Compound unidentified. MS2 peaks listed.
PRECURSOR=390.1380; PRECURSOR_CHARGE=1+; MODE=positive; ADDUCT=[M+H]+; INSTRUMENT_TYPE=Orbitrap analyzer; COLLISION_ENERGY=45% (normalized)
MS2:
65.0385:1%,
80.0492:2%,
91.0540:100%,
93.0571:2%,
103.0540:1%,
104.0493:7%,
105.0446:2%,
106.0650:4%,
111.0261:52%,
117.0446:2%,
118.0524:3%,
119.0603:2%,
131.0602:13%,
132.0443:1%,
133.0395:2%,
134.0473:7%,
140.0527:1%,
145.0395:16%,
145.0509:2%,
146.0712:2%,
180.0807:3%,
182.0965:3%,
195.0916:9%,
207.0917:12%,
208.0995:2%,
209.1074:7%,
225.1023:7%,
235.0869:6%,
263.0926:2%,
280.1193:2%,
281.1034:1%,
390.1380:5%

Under [M+H]+, neutral M equals 390.1380 - 1.0073 = 389.1307 Da.
With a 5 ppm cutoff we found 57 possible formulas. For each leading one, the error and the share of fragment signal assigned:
C21H19N5OS -0.8 ppm, 99%
C13H23N7O3S2 +0.9 ppm, 83%
C13H21ClFN9S -1.5 ppm, 92%
C18H17F2N5O3 +2.0 ppm, 81%
Result: C21H19N5OS explains the most MS/MS signal at -0.8 ppm, RDBE 15.
Product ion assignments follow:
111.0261 C6H7S+, loss of C15H13N5O
91.0540 C7H7+, loss of C14H13N5OS; benzyl/tropylium
Annotation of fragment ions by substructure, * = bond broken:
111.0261 *CCc1cccs1
91.0540 *Cc1ccccc1
So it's O=C(NCCc1cccs1)c1nnn(Cc2ccccc2)c1-c1ccncc1, which fits C21H19N5OS.
